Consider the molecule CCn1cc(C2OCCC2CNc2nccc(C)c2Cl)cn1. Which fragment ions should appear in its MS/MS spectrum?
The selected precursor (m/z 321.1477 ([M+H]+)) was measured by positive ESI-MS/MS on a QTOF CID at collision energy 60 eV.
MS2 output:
<ions>
<p mz="155.0375" intensity="1.00" assignment="C7H8ClN2+"/>
<p mz="137.1075" intensity="0.08" assignment="C8H13N2+"/>
<p mz="126.0110" intensity="0.87" assignment="C6H5ClN+"/>
<p mz="121.0764" intensity="0.15" assignment="C7H9N2+"/>
<p mz="119.0610" intensity="0.28" assignment="C7H7N2+"/>
<p mz="109.0763" intensity="0.11" assignment="C6H9N2+"/>
<p mz="107.0625" intensity="0.09"/>
<p mz="98.9999" intensity="0.16"/>
<p mz="94.0654" intensity="0.17" assignment="C6H8N+"/>
<p mz="93.0575" intensity="0.09" assignment="C6H7N+"/>
<p mz="92.0499" intensity="0.18" assignment="C6H6N+"/>
<p mz="90.0341" intensity="0.31" assignment="C6H4N+"/>
<p mz="81.0446" intensity="0.13" assignment="C4H5N2+"/>
<p mz="80.0495" intensity="0.07" assignment="C5H6N+"/>
</ions>
Ion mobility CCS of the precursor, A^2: 174.5
